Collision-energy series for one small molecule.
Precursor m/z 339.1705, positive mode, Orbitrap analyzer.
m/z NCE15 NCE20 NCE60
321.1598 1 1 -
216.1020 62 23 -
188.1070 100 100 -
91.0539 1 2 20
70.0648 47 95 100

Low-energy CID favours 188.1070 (C12H14NO+), whereas high-energy CID favours 70.0648 (C4H8N+).
Adduct: [M+H]+
Fragments: 216.1020 C13H14NO2+, 188.1070 C12H14NO+, 91.0539 C7H7+, 70.0648 C4H8N+
Formula: C20H22N2O3
Smiles: Cc1ccc(NC(=O)C2CCCN2C(=O)Cc2ccccc2)c(O)c1
